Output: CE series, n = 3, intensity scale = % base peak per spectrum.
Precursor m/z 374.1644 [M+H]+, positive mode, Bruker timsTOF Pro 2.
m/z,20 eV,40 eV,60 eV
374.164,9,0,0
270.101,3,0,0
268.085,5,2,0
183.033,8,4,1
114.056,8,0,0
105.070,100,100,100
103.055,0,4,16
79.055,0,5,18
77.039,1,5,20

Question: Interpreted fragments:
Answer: 105.070 C8H9+, 103.055 C8H7+, 79.055 C6H7+, 77.039 C6H5+
Question: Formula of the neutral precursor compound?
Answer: C20H24ClN3O2
Question: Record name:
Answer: 3-chloro-N-ethyl-N-[(2-methylphenyl)methyl]-5-(morpholine-4-carbonyl)pyridin-2-amine
Question: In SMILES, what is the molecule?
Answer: c1ccc(CN(CC)c2ncc(C(=O)N3CCOCC3)cc2Cl)c(C)c1
